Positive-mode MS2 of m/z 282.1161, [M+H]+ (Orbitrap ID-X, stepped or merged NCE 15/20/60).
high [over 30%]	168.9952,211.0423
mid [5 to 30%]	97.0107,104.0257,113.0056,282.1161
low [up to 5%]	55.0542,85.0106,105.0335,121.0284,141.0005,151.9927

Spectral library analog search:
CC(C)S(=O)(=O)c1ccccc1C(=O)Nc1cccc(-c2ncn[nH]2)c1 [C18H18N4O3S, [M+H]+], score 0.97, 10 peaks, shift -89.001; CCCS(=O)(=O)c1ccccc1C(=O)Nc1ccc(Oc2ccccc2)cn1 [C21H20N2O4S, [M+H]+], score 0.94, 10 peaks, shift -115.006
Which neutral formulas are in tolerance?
C14H19NO3S (+0.9 ppm), C14H17ClFN3 (-2.4 ppm), C9H20ClN5OS (+4.0 ppm), C9H14F3N5O2 (-4.0 ppm); 11 CHNOPSFCl formulas within 5 ppm
Chemical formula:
C14H19NO3S
Which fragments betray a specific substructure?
105.0335 = benzoyl
RDB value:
6
Structural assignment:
CC(C)S(=O)(=O)c1ccccc1C(=O)NC1CCC1
